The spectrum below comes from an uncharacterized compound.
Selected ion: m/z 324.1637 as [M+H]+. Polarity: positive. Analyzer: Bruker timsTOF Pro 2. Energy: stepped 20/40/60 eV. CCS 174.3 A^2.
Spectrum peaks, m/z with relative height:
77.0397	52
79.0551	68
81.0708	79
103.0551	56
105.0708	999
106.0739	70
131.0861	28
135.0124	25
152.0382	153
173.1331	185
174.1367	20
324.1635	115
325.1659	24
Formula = C17H25NO3S
Smiles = Cc1cccc(C2(CNC(=O)C(C)S(C)(=O)=O)CCCC2)c1
